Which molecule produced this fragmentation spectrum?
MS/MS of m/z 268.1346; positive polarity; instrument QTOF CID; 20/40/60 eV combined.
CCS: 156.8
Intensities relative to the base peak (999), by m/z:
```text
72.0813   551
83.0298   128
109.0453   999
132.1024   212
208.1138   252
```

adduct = [M+H]+
neutral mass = 267.1271
precursor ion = C14H19FNO3+
fragments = 208.1138 C12H15FNO+, 132.1024 C6H14NO2+, 109.0453 C7H6F+, 72.0813 C4H10N+
diagnostic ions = 109.0453 = fluorobenzyl; 72.0813 = valine immonium
formula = C14H18FNO3
rdbe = 6
groups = ester, amide, methoxy, benzene ring, aryl fluoride
smiles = COC(=O)C(NC(=O)Cc1ccc(F)cc1)C(C)C
